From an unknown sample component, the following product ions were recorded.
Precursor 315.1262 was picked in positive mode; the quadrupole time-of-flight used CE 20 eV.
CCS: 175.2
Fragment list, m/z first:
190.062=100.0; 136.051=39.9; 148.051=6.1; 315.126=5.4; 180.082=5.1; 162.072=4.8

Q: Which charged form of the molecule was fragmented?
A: [M+H]+
Q: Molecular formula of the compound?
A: C16H15FN4O2
Q: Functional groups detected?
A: amide; benzene ring; pyridine; aryl fluoride
Q: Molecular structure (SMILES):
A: Cc1ccc(NC(=O)CCn2nc3ccccn3c2=O)cc1F
Q: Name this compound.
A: N-(3-fluoro-4-methylphenyl)-3-{3-oxo-2H,3H-[1,2,4]triazolo[4,3-a]pyridin-2-yl}propanamide
